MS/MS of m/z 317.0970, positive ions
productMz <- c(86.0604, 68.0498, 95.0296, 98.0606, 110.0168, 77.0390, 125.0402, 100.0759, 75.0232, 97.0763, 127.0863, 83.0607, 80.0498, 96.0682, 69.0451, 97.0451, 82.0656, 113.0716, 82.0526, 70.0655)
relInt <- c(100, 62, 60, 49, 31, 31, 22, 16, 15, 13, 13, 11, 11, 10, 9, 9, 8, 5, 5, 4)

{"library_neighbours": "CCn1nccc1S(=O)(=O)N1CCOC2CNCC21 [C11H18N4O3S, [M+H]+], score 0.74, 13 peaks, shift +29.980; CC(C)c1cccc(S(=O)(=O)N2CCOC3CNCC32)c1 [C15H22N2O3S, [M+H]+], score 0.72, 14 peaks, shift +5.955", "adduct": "[M+H]+", "formula": "C13H17FN2O4S", "fragments": "125.0402 C7H6FO+, 110.0168 C6H3FO+, 100.0759 C5H10NO+, 98.0606 C5H8NO+, 95.0296 C6H4F+, 86.0604 C4H8NO+, 77.0390 C6H5+, 68.0498 C4H6N+", "diagnostic_ions": "77.0390 = phenyl", "groups": "methoxy, secondary amine, sulfonamide, benzene ring, morpholine, pyrrolidine, aryl fluoride", "smiles": "COc1cc(S(=O)(=O)N2CCOC3CNCC32)ccc1F", "instrument": "Bruker timsTOF Pro 2", "collision_energy": "60 eV", "ccs": "174.6"}
